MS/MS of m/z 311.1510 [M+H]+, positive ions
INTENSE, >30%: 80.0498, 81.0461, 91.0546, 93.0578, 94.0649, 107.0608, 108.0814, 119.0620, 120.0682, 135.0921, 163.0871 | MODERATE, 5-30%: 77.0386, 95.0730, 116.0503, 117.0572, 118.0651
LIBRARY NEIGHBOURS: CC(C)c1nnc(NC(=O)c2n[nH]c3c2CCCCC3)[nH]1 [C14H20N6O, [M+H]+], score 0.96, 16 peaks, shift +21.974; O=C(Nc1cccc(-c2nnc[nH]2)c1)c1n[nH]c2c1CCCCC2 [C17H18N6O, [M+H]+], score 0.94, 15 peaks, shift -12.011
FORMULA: C17H18N4O2
FRAGMENTS: 163.0871 C9H11N2O+; 135.0921 C8H11N2+; 120.0682 C7H8N2+; 119.0620 C7H7N2+; 107.0608 C6H7N2+; 93.0578 C6H7N+; 91.0546 C7H7+; 81.0461 C4H5N2+
GROUPS: amide, lactam, benzene ring, pyrazole
SMILES: O=C1NCc2ccc(NC(=O)c3n[nH]c4c3CCCCC4)cc21
INSTRUMENT: Bruker timsTOF Pro 2
COLLISION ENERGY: 60 eV
CCS: 183.7
